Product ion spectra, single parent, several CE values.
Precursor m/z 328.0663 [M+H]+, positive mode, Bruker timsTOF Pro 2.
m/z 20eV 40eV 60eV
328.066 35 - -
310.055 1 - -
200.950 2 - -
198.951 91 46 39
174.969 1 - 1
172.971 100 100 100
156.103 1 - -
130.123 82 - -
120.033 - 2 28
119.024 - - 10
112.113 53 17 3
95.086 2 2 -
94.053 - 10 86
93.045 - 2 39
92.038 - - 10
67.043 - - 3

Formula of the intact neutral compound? C13H18BrN3O2
Tentative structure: CC(C)(O)CN(C(=O)Nc1ccncc1Br)C1CC1
